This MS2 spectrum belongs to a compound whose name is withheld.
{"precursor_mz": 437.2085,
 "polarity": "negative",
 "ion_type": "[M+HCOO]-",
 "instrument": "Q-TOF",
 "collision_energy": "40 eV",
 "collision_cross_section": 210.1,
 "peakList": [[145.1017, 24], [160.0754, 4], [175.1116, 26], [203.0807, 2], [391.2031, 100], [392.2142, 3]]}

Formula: C24H28N2O3
Smiles: Cc1ccccc1C1(CNC(=O)c2ccc3c(c2)CCC(=O)N3C)CCOCC1
